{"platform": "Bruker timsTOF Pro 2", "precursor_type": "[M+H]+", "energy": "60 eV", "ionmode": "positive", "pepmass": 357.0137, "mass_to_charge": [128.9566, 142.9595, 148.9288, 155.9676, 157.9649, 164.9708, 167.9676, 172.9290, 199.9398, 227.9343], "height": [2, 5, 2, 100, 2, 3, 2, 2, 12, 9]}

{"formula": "C14H13ClN2O3S2", "groups": "carboxylic acid, amide, pyrrolidine, thiophene, thiazole, aryl chloride", "smiles": "CC1(C(=O)O)CCN(C(=O)c2csc(-c3ccc(Cl)s3)n2)C1"}
